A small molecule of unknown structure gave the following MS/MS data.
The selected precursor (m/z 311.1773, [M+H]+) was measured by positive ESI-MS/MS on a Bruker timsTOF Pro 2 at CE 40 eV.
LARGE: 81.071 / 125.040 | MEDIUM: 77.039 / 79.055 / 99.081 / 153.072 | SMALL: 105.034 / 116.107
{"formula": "C16H23FN2O3", "smiles": "CCOc1ccc(CNC(=O)NC2CCCOCC2)cc1F", "name": "3-[(4-ethoxy-3-fluorophenyl)methyl]-1-(oxepan-4-yl)urea"}
